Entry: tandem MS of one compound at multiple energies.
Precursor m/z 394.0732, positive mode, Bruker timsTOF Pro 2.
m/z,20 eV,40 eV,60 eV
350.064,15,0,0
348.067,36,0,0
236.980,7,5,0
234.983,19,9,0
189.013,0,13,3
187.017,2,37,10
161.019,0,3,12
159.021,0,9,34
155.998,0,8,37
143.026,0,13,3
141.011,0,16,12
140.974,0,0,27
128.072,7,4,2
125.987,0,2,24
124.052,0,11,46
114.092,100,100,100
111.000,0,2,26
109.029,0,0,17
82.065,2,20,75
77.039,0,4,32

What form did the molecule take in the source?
[M+H]+
Assign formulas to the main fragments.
348.067 C14H19ClNO5S+; 234.983 C8H8ClO4S+; 159.021 C7H8ClO2+; 143.026 C7H8ClO+; 141.011 C7H6ClO+; 114.092 C6H12NO+; 111.000 C6H4Cl+; 109.029 C6H5O2+
Provide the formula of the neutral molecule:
C15H20ClNO7S
Resolved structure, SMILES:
COCC1(C(=O)O)CCCN1S(=O)(=O)c1cc(Cl)c(OC)cc1OC
Common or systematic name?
1-(5-chloro-2,4-dimethoxybenzenesulfonyl)-2-(methoxymethyl)pyrrolidine-2-carboxylic acid
